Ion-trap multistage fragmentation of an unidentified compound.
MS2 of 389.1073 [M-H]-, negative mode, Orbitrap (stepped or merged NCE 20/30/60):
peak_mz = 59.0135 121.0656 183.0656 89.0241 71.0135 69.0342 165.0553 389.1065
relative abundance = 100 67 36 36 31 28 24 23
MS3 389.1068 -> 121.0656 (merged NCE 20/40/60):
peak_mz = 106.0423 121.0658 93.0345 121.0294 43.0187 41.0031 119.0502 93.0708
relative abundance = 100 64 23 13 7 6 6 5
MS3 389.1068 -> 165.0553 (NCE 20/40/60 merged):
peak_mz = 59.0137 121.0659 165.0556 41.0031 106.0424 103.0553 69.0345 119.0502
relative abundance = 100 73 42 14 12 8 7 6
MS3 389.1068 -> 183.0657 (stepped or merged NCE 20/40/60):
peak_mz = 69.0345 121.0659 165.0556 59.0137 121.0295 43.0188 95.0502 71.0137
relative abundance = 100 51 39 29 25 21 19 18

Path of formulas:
C16H21O11- -(C8H12O10)-> C8H9O-
C16H21O11- -(C7H12O8)-> C9H9O3-
C16H21O11- -(C7H10O7)-> C9H11O4-
FORMULA	C16H22O11
SMILES	CC1OC(=O)CC2C(C(=O)O)=COC(OC3OC(CO)C(O)C(O)C3O)C12
